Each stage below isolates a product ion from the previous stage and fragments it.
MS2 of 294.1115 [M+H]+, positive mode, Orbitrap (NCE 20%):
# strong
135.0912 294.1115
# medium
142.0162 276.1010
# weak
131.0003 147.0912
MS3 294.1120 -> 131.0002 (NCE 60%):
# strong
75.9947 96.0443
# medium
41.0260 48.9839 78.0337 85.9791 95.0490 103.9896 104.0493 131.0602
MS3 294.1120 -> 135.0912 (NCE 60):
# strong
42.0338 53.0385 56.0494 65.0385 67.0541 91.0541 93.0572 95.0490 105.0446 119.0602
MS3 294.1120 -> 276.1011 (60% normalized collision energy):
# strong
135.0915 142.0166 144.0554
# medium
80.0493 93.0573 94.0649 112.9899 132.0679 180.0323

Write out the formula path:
C13H17ClN5O+ -(C5H6ClN3O)-> C8H11N2+
C13H17ClN5O+ -(H2O)-> C13H15ClN5+
{"formula": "C13H16ClN5O", "smiles": "Cn1nccc1C1(O)CCN(c2ncncc2Cl)CC1"}
